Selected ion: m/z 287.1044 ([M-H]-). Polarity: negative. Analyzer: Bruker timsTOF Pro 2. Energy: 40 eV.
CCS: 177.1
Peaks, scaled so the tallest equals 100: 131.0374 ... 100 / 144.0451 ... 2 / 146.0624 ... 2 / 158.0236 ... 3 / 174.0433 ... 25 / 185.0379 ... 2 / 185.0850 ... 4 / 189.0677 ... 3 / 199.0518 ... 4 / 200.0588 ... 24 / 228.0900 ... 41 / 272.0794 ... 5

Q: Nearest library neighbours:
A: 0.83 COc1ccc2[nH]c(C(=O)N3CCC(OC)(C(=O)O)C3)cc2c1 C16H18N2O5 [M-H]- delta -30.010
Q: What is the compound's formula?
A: C15H16N2O4
Q: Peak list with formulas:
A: 272.0794 C14H12N2O4-; 228.0900 C13H12N2O2-; 200.0588 C11H8N2O2-; 199.0518 C11H7N2O2-; 185.0850 C12H11NO-; 174.0433 C9H6N2O2-; 131.0374 C8H5NO-
Q: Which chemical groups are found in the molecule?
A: carboxylic acid; amide; methoxy; benzene ring; indole
Q: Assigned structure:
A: COc1ccc2[nH]c(C(=O)NC3CC(C(=O)O)C3)cc2c1
Q: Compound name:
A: (1s,3s)-3-(5-methoxy-1H-indole-2-amido)cyclobutane-1-carboxylic acid
